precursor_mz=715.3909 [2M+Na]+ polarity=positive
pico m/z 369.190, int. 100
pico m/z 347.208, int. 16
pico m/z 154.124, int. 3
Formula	C18H26N4O3
Fragments	369.190 C18H26N4NaO3+, 154.124 C9H16NO+
Smiles	CN(C)C(=O)C1CCCC(NC(=O)c2cnc(OCC3CC3)cn2)C1
Name	5-(cyclopropylmethoxy)-N-[3-(dimethylcarbamoyl)cyclohexyl]pyrazine-2-carboxamide
Instrument	Bruker timsTOF Pro 2
Collision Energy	40 eV
Ccs	284.1
